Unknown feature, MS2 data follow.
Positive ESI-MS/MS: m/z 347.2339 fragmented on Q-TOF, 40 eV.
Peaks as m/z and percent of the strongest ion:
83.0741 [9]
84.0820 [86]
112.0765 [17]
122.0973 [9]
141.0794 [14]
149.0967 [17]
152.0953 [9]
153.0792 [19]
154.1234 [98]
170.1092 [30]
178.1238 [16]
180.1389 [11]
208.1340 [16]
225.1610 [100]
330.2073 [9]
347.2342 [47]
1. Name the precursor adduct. [M+H]+
2. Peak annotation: 225.1610 C12H21N2O2+, 154.1234 C9H16NO+, 84.0820 C5H10N+
3. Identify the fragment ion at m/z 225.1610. C12H21N2O2+
4. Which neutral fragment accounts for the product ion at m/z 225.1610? C8H10O
5. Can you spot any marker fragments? 84.0820 = tetrahydropyridinium (piperidine type)
6. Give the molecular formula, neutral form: C20H30N2O3
7. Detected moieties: amide; tertiary amine; benzene ring; piperidine
8. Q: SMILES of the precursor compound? C1CC(C2OCCC2C(N)=O)CCN1CCOc1c(C)cccc1C
9. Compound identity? (2R,3S)-2-{1-[2-(2,6-dimethylphenoxy)ethyl]piperidin-4-yl}oxolane-3-carboxamide
